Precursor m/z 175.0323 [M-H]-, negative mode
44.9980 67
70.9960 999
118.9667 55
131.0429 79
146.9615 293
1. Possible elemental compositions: C6H6F2N2O2 (-0.9 ppm), C7H10FO2P (-3.8 ppm), C8H10ClFO (-4.8 ppm); 4 CHNOPSFCl formulas within 5 ppm
2. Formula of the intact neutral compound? C6H6F2N2O2
3. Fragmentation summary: 131.0429 C5H5F2N2-; 44.9980 CHO2-
4. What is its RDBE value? 4
5. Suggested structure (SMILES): c1(C(=O)O)cc(C)n(C(F)F)n1
6. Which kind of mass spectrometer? Orbitrap ID-X
7. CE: NCE 20
